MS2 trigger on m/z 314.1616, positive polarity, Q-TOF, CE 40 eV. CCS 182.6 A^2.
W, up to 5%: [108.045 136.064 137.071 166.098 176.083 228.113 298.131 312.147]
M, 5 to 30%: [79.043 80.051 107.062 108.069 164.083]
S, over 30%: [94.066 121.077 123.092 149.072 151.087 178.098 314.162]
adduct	[M+H]+
formula	C16H19N5O2
smiles	N(C)(C)c1cc(C(=O)N2CCc3c(ncn(C)c3=O)C2)ccn1
name	7-[2-(dimethylamino)pyridine-4-carbonyl]-3-methyl-3H,4H,5H,6H,7H,8H-pyrido[3,4-d]pyrimidin-4-one
